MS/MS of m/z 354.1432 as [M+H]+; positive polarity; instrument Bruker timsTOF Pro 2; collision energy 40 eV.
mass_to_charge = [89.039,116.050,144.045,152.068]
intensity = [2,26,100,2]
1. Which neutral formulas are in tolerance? C17H18F3N3O2 (+2.3 ppm), C16H23ClF3NO2 (-2.9 ppm), C14H22F3N3O2S (-7.2 ppm), C16H20FN3O5 (-7.9 ppm); 68 CHNOPSFCl formulas within 10 ppm
2. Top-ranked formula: C17H18F3N3O2
3. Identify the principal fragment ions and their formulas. 116.050 C8H6N+
4. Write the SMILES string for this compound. C(F)(F)(F)C1CCC(NC(=O)c2ccc3[nH]ccc3c2)CN1C(C)=O
